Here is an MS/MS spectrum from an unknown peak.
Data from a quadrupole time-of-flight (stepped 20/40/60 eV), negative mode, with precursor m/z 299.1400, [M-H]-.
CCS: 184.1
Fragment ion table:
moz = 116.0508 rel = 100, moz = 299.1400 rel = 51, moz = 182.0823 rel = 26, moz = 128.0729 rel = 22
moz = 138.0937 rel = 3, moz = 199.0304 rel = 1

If [M-H]- is correct, the neutral compound is 299.1400 + 1.0073 = 300.1473 Da.
Taking C17H20N2O3 from the 32 candidates at 10 ppm (-0.4 ppm error, RDBE 9).
Given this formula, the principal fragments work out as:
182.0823 C9H12NO3-, loss of C8H7N
128.0729 C6H10NO2-, loss of C11H9NO
116.0508 C8H6N-, loss of C9H13NO3
Substructures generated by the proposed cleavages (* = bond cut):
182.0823 *CCC(=O)NC1CCC(C(=O)O)C1
128.0729 *NC1CCC(C(=O)O)C1
116.0508 *n1ccc2ccccc21
Assigned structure O=C(CCn1ccc2ccccc21)NC1CCC(C(=O)O)C1; molecular formula C17H20N2O3.
Remember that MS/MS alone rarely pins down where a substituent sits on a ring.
